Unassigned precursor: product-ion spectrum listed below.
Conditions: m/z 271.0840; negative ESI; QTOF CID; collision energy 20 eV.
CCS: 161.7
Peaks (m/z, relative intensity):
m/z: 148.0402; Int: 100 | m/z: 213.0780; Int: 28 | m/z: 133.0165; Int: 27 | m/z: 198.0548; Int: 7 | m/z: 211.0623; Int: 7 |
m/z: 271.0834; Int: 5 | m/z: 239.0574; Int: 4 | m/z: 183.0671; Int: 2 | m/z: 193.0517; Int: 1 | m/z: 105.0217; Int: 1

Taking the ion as [M-H]-, the neutral mass is 271.0840 + 1.0073 = 272.0913 Da.
Elemental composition C13H12N4O3 (+1.2 ppm, RDBE 10), picked from 29 formulas within 10 ppm.
Assigned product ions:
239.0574 C12H7N4O2-, loss of methanol (CH4O)
213.0780 C11H9N4O-, loss of C2H2O2
211.0623 C11H7N4O-, loss of C2H4O2
148.0402 C8H6NO2-, loss of C5H5N3O
Annotated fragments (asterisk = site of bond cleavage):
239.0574 *c1cc(C#N)ccc1OCC(=O)Nc1cc[nH]n1
148.0402 *Oc1ccc(C#N)cc1OC
Our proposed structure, COc1cc(C#N)ccc1OCC(=O)Nc1cc[nH]n1, matches the formula C13H12N4O3.
